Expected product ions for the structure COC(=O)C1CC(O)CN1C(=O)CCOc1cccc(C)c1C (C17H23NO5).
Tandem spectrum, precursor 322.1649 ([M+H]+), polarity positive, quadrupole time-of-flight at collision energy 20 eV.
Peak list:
mz,intensity
86.0606,23
128.0712,3
135.0807,7
144.0657,2
146.0816,100
177.0913,39
200.0921,23
262.1438,10
290.1388,5
322.1653,23
Collision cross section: 180.0
